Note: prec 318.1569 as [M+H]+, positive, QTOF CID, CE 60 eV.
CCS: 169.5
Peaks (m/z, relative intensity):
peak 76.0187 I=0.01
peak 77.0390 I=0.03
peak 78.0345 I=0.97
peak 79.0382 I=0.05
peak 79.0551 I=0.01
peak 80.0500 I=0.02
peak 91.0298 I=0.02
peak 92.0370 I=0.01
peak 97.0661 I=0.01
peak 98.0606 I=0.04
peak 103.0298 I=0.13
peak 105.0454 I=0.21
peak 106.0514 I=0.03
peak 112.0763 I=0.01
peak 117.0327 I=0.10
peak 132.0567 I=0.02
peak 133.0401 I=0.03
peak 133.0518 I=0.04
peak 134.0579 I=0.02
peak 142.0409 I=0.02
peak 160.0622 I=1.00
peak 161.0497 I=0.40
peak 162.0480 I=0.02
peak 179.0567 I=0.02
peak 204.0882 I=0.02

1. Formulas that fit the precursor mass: C10H22F3N5OS (-0.3 ppm), C14H27Cl2F2N (+2.4 ppm), C15H19N5O3 (+2.6 ppm), C10H25FN3O5P (-6.2 ppm), C10H17F2N9O (-8.8 ppm); 31 CHNOPSFCl formulas within 10 ppm
2. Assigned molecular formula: C15H19N5O3
3. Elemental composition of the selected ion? C15H20N5O3+
4. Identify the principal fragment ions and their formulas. 160.0622 C7H6N5+; 133.0518 C6H5N4+; 78.0345 C5H4N+
5. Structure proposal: Cn1nnc2c(C(=O)N3CCOCC3C3CCCO3)ccnc21
